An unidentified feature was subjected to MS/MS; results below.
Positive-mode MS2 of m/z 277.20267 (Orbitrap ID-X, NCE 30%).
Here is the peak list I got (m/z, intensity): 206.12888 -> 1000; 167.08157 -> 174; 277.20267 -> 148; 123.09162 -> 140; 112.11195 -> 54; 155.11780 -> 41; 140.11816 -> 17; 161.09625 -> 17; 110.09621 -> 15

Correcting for [M+H]+, the parent compound comes out at 277.20267 - 1.0073 = 276.1954 Da.
Formula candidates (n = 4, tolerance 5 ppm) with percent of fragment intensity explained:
C15H24N4O +1.4 ppm, 88%
C12H25FN4O2 -2.8 ppm, 9%
C15H32S2 +3.1 ppm, 0%
C13H29N2O2P -4.6 ppm, 8%
On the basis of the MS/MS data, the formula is C15H24N4O (+1.4 ppm; 6 rings and double bonds).
Taking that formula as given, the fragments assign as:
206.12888 C11H16N3O+, loss of pyrrolidine (C4H9N)
155.11780 C8H15N2O+, loss of C7H10N2
123.09162 C7H11N2+, loss of C8H14N2O
112.11195 C7H14N+, loss of C8H11N3O
Compound: CC(CNC(=O)c1ncc2n1CCCC2)N1CCCC1; Formula: C15H24N4O
